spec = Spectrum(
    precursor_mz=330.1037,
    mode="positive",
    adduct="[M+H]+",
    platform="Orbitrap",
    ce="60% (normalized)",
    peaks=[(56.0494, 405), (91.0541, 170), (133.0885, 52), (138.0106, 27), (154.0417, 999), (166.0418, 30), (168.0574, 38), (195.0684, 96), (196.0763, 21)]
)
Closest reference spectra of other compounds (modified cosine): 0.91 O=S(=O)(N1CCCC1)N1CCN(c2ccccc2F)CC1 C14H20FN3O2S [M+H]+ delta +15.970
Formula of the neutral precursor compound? C14H20ClN3O2S
Peak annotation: 195.0684 C10H12ClN2+; 168.0574 C9H11ClN+; 154.0417 C8H9ClN+; 133.0885 C9H11N+; 56.0494 C3H6N+
Mass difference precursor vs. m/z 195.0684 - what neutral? C4H9NO2S
Structure, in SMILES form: O=S(=O)(N1CCCC1)N1CCN(c2ccc(Cl)cc2)CC1
